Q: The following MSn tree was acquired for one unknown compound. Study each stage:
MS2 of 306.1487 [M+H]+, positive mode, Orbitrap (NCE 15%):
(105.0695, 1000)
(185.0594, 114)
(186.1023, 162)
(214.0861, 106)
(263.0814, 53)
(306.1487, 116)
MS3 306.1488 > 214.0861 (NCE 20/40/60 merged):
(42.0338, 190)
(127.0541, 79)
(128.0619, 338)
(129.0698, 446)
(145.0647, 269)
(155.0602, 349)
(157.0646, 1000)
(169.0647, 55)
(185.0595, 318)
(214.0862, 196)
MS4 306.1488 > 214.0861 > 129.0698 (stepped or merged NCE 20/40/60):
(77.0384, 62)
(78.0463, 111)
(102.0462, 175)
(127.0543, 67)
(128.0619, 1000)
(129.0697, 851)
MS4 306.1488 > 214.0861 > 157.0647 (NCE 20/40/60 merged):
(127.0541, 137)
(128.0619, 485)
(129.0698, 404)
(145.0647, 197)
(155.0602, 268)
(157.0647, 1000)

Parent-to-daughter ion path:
C20H20NO2+ -(C7H8)-> C13H12NO2+ -(C3H3NO2)-> C10H9+
C20H20NO2+ -(C7H8)-> C13H12NO2+ -(C2H3NO)-> C11H9O+
formula	C20H19NO2
smiles	c1ccc2c(OCC(=O)NCc3ccc(C)cc3)cccc2c1
